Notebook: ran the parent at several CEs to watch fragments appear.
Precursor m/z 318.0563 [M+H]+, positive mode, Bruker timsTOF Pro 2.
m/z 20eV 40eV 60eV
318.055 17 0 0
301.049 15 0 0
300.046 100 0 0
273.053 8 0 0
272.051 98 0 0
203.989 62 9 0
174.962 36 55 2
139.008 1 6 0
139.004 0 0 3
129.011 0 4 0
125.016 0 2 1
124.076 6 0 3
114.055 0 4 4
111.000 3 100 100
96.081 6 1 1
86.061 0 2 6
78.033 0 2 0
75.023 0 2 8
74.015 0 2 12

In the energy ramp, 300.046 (C13H15ClNO3S+) starts as the base peak and 111.000 (C6H4Cl+) ends as it.
{"fragments": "300.046 C13H15ClNO3S+; 272.051 C12H15ClNO2S+; 203.989 C7H7ClNO2S+; 174.962 C6H4ClO2S+; 111.000 C6H4Cl+; 74.015 C6H2+", "formula": "C13H16ClNO4S", "smiles": "CCC1C(C(=O)O)CCN1S(=O)(=O)c1cccc(Cl)c1", "name": "1-(3-chlorobenzenesulfonyl)-2-ethylpyrrolidine-3-carboxylic acid"}
